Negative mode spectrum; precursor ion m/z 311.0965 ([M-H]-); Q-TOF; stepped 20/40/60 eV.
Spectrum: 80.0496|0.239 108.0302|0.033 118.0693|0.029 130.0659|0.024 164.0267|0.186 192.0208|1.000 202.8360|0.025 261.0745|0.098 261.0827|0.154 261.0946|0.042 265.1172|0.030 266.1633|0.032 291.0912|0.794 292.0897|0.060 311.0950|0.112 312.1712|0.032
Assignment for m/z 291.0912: C15H16ClN2O2-. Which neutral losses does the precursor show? FH (hydrogen fluoride) to 291.0912. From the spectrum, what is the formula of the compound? C15H18ClFN2O2. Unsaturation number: 7. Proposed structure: O=C(NC1CC1c1ccc(Cl)cc1)N1CCC(F)(CO)C1.
